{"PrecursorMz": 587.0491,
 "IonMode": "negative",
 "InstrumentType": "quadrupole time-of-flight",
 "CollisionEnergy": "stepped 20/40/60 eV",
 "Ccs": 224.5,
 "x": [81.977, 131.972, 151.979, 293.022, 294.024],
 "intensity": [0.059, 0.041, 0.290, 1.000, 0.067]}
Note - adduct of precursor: [2M-H]-. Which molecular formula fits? C10H9F3N2O3S. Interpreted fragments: 151.979 C4HF3NS-; 131.972 C4F2NS-. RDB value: 6. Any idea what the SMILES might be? O=C(O)C1CC1C(=O)NCc1nc(C(F)(F)F)cs1.
